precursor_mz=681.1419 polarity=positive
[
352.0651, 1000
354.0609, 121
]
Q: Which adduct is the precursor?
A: [2M+Na]+
Q: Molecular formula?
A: C14H19NO4S2
Q: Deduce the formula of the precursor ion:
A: C28H38N2NaO8S4+
Q: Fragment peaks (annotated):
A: 352.0651 C14H19NNaO4S2+
Q: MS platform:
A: Bruker timsTOF Pro 2
Q: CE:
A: 40 eV
Q: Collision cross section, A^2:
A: 235.5
